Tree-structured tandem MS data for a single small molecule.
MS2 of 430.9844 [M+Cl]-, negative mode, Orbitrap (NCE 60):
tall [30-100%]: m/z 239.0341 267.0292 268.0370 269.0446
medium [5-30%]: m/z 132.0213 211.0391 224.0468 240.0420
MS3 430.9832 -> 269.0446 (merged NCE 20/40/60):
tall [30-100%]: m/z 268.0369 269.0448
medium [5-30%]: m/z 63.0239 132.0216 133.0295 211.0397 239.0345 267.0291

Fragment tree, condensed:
C12H19Cl4O8- -(C3H5Cl3O)-> C9H14ClO7-
FORMULA: C12H19Cl3O8
NAME: Trichlorogalactosucrose
SMILES: OCC1OC(OC2(CCl)OC(CCl)C(O)C2O)C(O)C(O)C1Cl
